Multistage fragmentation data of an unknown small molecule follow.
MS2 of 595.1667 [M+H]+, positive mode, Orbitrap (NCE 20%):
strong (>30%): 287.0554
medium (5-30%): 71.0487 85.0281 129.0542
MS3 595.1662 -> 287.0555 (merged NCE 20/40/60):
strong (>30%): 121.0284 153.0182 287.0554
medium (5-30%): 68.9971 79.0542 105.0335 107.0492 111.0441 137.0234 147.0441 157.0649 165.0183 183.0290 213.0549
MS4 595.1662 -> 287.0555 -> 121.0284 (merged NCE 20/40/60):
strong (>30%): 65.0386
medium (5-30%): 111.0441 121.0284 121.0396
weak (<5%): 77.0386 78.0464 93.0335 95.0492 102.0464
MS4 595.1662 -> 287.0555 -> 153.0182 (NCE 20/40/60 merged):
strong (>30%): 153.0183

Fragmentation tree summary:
C27H31O15+ -(C12H20O9)-> C15H11O6+ -(C8H6O4)-> C7H5O2+
C27H31O15+ -(C12H20O9)-> C15H11O6+ -(C8H6O2)-> C7H5O4+
FORMULA: C27H30O15
CLASS: Phenylpropanoids and polyketides > Flavonoids > Flavonoid glycosides
SMILES: CC1OC(OCC2OC(Oc3c(-c4ccc(O)cc4)oc4cc(O)cc(O)c4c3=O)C(O)C(O)C2O)C(O)C(O)C1O
NAME: Nicotiflorin
